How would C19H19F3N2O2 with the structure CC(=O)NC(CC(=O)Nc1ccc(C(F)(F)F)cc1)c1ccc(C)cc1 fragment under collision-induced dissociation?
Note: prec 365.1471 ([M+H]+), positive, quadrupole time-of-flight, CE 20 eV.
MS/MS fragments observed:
[162.0917,100%] <C10H12NO+>
[264.0999,80%] <C15H13F3N+>
[204.1024,42%] <C12H14NO2+>
[145.0651,38%] <C10H9O+>
[119.0858,23%] <C9H11+>
[306.1103,20%] <C17H15F3NO+>
[120.0810,14%] <C8H10N+>
[214.0479,3%] <C10H7F3NO+>
[188.0328,3%] <C8H5F3NO+>
